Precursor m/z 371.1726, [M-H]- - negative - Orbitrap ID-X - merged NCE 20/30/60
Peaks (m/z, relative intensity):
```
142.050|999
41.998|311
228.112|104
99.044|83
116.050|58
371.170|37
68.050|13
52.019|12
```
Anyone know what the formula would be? C19H24N4O4. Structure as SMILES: C(C)(C)C(NC(=O)N1CCN(C(=O)c2cc3ccccc3[nH]2)CC1)C(=O)O.
